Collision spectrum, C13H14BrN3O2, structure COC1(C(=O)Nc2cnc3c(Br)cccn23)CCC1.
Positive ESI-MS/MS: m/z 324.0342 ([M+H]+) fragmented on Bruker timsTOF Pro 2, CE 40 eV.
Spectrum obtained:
(184.971,22)
(195.963,9) <C7H5BrN2+>
(223.983,8) <C8H7BrN3+>
(235.982,100) <C9H7BrN3+>
(237.962,25) <C8H5BrN3O+>
(264.014,53) <C11H11BrN3+>
(292.010,7) <C12H11BrN3O+>
Collision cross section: 166.5
